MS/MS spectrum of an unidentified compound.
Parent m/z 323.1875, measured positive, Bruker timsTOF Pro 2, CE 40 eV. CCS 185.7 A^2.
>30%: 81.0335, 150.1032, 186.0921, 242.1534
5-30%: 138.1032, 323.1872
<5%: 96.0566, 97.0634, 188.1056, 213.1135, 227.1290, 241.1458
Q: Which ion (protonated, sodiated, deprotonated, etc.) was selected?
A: [M+H]+
Q: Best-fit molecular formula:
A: C19H22N4O
Q: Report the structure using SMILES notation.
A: c1coc(CNc2ccc(Cc3nnc4n3CCCCC4)cc2)c1
